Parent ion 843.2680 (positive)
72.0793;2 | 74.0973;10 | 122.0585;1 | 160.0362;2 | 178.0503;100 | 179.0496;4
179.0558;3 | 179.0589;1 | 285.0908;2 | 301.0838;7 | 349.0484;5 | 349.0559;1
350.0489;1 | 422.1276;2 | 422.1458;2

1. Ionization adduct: [2M+H]+
2. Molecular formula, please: C19H23N3O6S
3. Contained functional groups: amide; phenol; sulfonamide; benzene ring
4. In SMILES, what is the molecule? CCN(CC)S(=O)(=O)c1ccc(O)c(NC(=O)c2cccc(OCC(N)=O)c2)c1
5. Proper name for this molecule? 3-(carbamoylmethoxy)-N-[5-(diethylsulfamoyl)-2-hydroxyphenyl]benzamide
6. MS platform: Bruker timsTOF Pro 2
7. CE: 60 eV
8. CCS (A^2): 271.2
